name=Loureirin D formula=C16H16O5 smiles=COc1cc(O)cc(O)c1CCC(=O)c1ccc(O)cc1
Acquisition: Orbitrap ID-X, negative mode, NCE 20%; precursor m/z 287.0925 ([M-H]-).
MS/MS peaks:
| mz | rel_int | assignment |
| ----- | ----- | ----- |
| 93.0339 | 112 | C6H5O- |
| 135.0444 | 41 | C8H7O2- |
| 139.0392 | 999 | C7H7O3- |
| 147.0443 | 525 | C9H7O2- |
| 151.0392 | 211 | C8H7O3- |
| 193.0496 | 96 | C10H9O4- |
| 287.0916 | 265 | C16H15O5- |
